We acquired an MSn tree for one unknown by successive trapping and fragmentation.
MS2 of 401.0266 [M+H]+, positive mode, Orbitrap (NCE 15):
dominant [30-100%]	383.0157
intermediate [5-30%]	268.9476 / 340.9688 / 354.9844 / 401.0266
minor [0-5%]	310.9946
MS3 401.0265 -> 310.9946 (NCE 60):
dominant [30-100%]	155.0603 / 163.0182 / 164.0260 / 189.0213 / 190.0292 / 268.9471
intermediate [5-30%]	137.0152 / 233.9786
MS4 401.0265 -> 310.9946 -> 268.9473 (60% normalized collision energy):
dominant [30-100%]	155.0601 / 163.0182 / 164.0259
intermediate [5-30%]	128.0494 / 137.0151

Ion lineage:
C16H19BrClN2O3+ -(C3H6O3)-> C13H13BrClN2+ -(C3H6)-> C10H7BrClN2+
Formula: C16H18BrClN2O3
Smiles: CCOC(=O)c1nc(Br)n(C(C)C)c1C(O)c1ccc(Cl)cc1
